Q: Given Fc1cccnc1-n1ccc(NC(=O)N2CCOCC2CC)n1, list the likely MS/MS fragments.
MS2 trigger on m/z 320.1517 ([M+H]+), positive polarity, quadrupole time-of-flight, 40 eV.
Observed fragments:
strong (>30%): 205.053 [C9H6FN4O+]
medium (5-30%): 149.052 116.108 [C6H14NO+] 135.047 134.041
weak (<5%): 96.025 [C5H3FN+] 162.047 [C8H5FN3+] 137.052
